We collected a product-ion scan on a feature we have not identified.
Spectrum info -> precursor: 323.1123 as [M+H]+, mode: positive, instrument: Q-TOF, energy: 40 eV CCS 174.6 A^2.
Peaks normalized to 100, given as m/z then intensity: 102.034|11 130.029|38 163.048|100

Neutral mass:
322.1041
Identify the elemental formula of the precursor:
C15H14F3N4O+
Which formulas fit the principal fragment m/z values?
163.048 C6H6F3N2+; 130.029 C8H4NO+; 102.034 C7H4N+
Assign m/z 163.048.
C6H6F3N2+
Which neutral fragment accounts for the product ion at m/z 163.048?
C9H8N2O
Composition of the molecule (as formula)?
C15H13F3N4O
What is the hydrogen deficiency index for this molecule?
10
Which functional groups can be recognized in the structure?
amide, nitrile, benzene ring, imidazole, trifluoromethyl
Structure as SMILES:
C(=O)(c1cccc(C#N)c1)N(C)Cc1nccn1CC(F)(F)F
Identify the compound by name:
3-cyano-N-methyl-N-{[1-(2,2,2-trifluoroethyl)-1H-imidazol-2-yl]methyl}benzamide
